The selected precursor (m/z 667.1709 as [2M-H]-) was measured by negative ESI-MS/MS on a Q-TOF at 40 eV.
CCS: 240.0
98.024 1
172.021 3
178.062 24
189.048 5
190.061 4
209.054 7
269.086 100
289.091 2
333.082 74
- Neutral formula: C12H13F3N4O4
- Formula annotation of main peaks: 333.082 C12H12F3N4O4-, 269.086 C11H11F2N4O2-, 178.062 C8H8N3O2-
- What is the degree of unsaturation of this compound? 7
- Which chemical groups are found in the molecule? carboxylic acid; amide; lactam; pyrazole; trifluoromethyl
- What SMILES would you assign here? OC(=O)Cn1ccc(NC(=O)C2CC(=O)N(CC(F)(F)F)C2)n1
